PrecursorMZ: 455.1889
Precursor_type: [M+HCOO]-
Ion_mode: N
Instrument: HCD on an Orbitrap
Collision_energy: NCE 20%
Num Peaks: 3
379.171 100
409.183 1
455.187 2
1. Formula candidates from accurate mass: C12H27ClN10O4 (+0.4 ppm), C18H24F6N4 (+0.4 ppm), C22H28F2O5 (+0.5 ppm), C18H30N6OS2 (-3.8 ppm); 57 CHNOPSFCl formulas within 5 ppm
2. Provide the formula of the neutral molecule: C22H28F2O5
3. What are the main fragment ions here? 379.171 C21H25F2O4-
4. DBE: 8
5. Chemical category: Hydroxysteroids
6. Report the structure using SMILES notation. CC1CC2C3CC(F)C4=CC(=O)C=CC4(C)C3(F)C(O)CC2(C)C1(O)C(=O)CO
